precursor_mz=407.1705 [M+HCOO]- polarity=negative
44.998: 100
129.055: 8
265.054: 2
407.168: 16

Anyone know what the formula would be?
C20H26O6
What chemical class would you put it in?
Prenol lipids / Terpene lactones
List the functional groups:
lactone; alcohol; furan
Molecular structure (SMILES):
C12CCC=C(CO)C1(CO)C(O)CC(C)C21CC(c2ccoc2)OC1=O
Reported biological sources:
Teucrium resupinatum, Teucrium polium, Teucrium botrys, Teucrium salviastrum and others
Which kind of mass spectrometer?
Orbitrap ID-X
Collision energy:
15% (normalized)
